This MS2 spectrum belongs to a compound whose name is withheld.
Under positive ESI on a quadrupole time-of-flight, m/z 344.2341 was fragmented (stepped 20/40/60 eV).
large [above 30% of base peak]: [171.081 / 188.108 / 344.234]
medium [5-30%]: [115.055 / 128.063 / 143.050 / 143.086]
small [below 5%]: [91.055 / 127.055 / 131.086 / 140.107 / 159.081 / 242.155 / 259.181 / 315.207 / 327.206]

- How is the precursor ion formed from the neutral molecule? [M+H]+
- Formula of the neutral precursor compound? C20H29N3O2
- 2D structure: CC1(C)CN(C(=O)c2ccc3c(c2)C(CN)CCC3)CC2(CNC2)O1
